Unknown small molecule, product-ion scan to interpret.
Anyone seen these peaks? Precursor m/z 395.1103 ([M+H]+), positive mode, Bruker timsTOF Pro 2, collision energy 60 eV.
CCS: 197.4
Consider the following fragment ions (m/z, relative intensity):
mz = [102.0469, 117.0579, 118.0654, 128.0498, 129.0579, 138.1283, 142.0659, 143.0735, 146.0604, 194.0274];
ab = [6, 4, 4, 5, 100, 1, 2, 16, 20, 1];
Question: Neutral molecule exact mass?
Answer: 394.1021
Question: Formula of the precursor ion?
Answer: C18H23N2O4S2+
Question: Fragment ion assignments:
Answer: 129.0579 C9H7N+, 128.0498 C9H6N+
Question: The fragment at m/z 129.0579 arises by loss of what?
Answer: C9H16NO4S2
Question: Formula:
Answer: C18H22N2O4S2
Question: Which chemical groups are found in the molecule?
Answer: sulfone, sulfonamide, benzene ring, pyridine
Question: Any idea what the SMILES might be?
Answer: O=S(=O)(c1ccc2ncccc2c1)N1CCS(=O)(=O)C2(CCCCC2)C1
